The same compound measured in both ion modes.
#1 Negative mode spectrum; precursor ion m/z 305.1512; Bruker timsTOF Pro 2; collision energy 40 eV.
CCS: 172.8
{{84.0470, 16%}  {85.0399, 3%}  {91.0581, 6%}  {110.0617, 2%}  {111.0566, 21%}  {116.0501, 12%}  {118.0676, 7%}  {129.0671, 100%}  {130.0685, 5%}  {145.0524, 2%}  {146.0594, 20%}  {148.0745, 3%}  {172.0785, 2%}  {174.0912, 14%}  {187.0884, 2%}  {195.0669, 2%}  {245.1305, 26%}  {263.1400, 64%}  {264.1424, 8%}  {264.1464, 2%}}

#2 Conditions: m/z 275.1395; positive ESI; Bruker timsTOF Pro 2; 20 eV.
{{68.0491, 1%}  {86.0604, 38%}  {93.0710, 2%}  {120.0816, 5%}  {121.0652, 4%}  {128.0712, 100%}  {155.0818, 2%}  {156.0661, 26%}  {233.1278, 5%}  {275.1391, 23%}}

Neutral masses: 306.1585 from 305.1512 as [M-H]-; 306.1584 from 275.1395 as [M+H-CH3OH]+.
Which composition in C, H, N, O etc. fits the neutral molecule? C16H22N2O4. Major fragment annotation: from the [M+H-CH3OH]+ precursor, 233.1278 C13H17N2O2+; 156.0661 C7H10NO3+; 128.0712 C6H10NO2+; 120.0816 C8H10N+; 86.0604 C4H8NO+. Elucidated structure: C1(O)CC(C(=O)NCc2ccccc2COC)N(C(C)=O)C1.
